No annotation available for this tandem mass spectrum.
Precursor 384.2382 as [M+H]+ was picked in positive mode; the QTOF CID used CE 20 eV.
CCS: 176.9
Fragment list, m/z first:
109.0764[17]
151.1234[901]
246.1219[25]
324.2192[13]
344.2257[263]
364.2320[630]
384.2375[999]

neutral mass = 383.2297
precursor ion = C19H29F3N5+
fragments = 364.2320 C19H28F2N5+, 344.2257 C19H27FN5+, 151.1234 C9H15N2+
neutral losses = FH (hydrogen fluoride) to 364.2320
formula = C19H28F3N5
rdbe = 7
groups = tertiary amine; imidazole; pyrazole; trifluoromethyl
smiles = CCCn1nc(C)c(CN(C)CC2CCc3nc(C(F)(F)F)cn3C2)c1C
